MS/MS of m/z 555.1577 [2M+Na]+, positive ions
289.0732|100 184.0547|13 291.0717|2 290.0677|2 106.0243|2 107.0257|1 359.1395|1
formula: C11H14N4O2S
precursor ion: C22H28N8NaO4S2+
groups: amide
smiles: Cc1cc(C(=O)Nc2nnc(CC(C)C)s2)no1
name: 5-methyl-N-[5-(2-methylpropyl)-1,3,4-thiadiazol-2-yl]-1,2-oxazole-3-carboxamide
instrument: Bruker timsTOF Pro 2
collision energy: 20/40/60 eV combined
ccs: 238.4
